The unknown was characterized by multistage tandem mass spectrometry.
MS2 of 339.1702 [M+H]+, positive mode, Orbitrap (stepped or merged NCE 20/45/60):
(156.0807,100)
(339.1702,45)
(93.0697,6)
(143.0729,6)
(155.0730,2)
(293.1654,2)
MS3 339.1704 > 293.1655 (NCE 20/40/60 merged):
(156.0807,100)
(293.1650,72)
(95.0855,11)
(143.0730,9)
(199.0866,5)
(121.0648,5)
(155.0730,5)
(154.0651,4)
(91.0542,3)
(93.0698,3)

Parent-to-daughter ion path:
C20H23N2O3+ -(CH2O2)-> C19H21N2O+
Formula: C20H22N2O3
Smiles: O=C(O)C12CCC(C(=O)NCCc3cnc4ccccc4c3)(CC1)C2
